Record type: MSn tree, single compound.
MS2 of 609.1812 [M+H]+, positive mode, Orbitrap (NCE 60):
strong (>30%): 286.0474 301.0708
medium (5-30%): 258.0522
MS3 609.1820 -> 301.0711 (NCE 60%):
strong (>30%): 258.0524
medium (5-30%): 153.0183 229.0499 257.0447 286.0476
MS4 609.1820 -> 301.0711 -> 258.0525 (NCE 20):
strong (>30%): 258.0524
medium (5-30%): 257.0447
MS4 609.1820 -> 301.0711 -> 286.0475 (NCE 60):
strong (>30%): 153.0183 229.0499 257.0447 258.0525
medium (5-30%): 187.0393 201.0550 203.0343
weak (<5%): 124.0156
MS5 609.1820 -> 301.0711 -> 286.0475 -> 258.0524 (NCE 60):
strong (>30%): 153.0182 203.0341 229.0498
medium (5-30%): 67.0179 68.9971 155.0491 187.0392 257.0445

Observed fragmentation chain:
C28H33O15+ -(C12H20O9)-> C16H13O6+ -(C2H3O)-> C14H10O5+
C28H33O15+ -(C12H20O9)-> C16H13O6+ -(CH3)-> C15H10O6+ -(CO)-> C14H10O5+
formula: C28H32O15
class: Flavonoid glycosides
name: 7-O-[alpha-L-rhamnosyl-(1->2)-beta-D-glucosyl]chrysoeriol
smiles: COc1cc(-c2cc(=O)c3c(O)cc(OC4OC(CO)C(O)C(O)C4OC4OC(C)C(O)C(O)C4O)cc3o2)ccc1O
